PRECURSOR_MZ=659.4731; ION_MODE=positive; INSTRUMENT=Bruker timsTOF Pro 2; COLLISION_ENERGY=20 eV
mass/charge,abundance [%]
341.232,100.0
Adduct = [2M+Na]+
Neutral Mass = 318.2420
Formula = C18H30N4O
